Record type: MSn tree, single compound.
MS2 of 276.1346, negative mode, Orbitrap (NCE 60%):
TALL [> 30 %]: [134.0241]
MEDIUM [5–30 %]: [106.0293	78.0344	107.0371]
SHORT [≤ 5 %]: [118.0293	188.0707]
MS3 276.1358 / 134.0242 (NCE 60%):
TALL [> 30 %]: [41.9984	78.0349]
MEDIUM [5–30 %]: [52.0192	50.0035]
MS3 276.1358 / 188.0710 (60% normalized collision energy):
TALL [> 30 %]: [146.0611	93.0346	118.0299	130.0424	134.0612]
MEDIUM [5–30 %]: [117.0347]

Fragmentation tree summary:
C14H18N3O3-, minus C7H14N2O gives C7H4NO2-
C14H18N3O3-, minus C3H8N2O gives C11H10NO2-
Which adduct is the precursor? [M-H]-. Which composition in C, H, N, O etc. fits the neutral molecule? C14H19N3O3. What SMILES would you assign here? c1cc(NC(=O)C2CCC(=O)NC2)ccc1OCCN.
